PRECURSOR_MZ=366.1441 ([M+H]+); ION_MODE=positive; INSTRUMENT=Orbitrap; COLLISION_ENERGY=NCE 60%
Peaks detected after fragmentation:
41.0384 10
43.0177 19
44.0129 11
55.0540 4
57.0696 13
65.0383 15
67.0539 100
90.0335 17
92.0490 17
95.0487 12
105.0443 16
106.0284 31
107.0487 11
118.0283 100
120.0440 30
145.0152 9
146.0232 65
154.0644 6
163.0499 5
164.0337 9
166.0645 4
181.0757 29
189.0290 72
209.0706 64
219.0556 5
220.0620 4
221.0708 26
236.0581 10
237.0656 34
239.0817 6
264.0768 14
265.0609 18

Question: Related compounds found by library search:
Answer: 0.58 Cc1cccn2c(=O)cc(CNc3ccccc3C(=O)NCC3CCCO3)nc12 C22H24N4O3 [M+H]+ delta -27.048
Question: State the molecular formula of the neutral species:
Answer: C20H19N3O4
Question: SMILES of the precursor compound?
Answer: O=C(NC(CO)C1CC1)c1ccc2c(=O)n(-c3ccccc3)c(=O)[nH]c2c1
